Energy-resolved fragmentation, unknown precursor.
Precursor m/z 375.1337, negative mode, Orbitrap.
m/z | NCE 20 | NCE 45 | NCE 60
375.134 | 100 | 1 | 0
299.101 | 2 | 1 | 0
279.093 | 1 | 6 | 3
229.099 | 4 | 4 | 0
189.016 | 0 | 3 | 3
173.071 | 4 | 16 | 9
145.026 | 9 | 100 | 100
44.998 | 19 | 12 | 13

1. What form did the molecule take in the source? [M-H]-
2. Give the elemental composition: C20H19F3N2O2
3. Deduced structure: CCC(=O)N1CCCc2ccc(NC(=O)c3ccccc3C(F)(F)F)cc21
